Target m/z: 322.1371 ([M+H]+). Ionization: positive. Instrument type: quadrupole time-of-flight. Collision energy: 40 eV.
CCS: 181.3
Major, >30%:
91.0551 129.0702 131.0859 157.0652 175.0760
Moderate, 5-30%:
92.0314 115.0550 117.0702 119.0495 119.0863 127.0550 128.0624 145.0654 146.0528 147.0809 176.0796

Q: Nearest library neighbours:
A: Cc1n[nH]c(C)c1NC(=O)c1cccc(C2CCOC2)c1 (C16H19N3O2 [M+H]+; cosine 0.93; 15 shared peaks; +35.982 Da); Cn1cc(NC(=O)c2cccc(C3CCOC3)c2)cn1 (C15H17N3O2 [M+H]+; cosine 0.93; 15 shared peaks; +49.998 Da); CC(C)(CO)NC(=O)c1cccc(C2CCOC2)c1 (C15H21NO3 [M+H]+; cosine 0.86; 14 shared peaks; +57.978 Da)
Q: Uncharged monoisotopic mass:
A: 321.1289
Q: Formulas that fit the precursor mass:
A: C16H17F2N3O2 (+2.9 ppm), C13H21F2N3O2S (-7.6 ppm), C15H25ClFNOS (-9.7 ppm); 41 CHNOPSFCl formulas within 10 ppm
Q: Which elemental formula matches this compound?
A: C16H17F2N3O2
Q: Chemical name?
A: N-[1-(2,2-difluoroethyl)-1H-pyrazol-4-yl]-3-(oxolan-3-yl)benzamide
Q: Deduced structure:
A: O=C(Nc1cnn(CC(F)F)c1)c1cccc(C2CCOC2)c1
